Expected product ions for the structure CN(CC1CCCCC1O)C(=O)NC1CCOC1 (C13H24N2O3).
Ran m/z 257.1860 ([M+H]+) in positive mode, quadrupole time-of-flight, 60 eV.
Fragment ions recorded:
65.0387(159)  67.0544(944)  71.0491(62)  77.0386(487)  79.0539(85)  80.0620(169)  91.0542(271)  93.0705(471)  95.0860(1000)  126.1281(45)
